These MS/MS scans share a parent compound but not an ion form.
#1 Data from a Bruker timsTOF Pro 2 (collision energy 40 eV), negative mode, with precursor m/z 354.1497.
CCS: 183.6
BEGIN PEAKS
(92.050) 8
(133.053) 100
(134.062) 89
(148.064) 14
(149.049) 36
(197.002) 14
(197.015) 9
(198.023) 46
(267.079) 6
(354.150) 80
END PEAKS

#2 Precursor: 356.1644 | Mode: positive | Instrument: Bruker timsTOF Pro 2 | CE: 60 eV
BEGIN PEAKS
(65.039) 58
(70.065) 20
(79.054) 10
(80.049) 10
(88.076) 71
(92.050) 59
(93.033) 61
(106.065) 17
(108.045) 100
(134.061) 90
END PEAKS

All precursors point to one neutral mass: 355.1570 from 354.1497 as [M-H]-, 355.1571 from 356.1644 as [M+H]+.
formula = C16H25N3O4S
fragments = from the [M+H]+ precursor, 134.061 C8H8NO+, 93.033 C6H5O+, 92.050 C6H6N+, 88.076 C4H10NO+, 65.039 C5H5+
smiles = CC(=O)Nc1ccc(S(=O)(=O)NCC(C)(C)N2CCOCC2)cc1
